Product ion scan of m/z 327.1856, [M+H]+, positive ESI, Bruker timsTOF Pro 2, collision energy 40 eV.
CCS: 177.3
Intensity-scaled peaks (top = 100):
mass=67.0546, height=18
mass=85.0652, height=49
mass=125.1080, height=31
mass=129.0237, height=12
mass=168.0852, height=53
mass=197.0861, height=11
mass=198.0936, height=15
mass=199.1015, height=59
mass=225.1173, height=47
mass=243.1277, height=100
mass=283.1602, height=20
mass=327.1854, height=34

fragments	283.1602 C13H23N4OS+, 243.1277 C10H19N4OS+, 225.1173 C10H17N4S+, 199.1015 C8H15N4S+, 197.0861 C8H13N4S+, 129.0237 C3H5N4S+, 85.0652 C5H9O+, 67.0546 C5H7+
formula	C15H26N4O2S
rdbe	5
smiles	CC1CCN(c2nnc(SCCO)n2CC2CCCO2)CC1
